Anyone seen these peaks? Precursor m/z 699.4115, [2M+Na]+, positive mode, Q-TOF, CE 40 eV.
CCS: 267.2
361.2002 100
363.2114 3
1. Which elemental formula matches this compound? C20H26N4O
2. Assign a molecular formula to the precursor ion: C40H52N8NaO2+
